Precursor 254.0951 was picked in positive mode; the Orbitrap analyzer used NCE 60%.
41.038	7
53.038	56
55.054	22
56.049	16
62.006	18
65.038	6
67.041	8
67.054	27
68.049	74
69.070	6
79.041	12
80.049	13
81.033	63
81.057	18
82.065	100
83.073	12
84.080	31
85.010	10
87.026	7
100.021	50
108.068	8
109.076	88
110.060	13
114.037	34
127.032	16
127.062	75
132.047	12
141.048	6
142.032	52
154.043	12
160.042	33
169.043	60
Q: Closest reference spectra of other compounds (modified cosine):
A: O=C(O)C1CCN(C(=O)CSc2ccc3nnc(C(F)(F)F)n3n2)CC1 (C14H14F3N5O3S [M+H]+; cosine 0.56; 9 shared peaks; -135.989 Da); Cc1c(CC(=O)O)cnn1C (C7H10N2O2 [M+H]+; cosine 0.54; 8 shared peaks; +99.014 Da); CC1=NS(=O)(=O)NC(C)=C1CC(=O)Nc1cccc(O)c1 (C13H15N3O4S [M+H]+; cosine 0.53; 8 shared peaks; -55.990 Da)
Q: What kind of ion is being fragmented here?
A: [M+H]+
Q: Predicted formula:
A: C11H15N3O2S
Q: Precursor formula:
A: C11H16N3O2S+
Q: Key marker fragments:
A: 84.080 = tetrahydropyridinium (piperidine type)
Q: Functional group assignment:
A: carboxylic acid, piperidine
Q: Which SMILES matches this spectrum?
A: C1CC(C(=O)O)CN(c2nc(C3CC3)ns2)C1
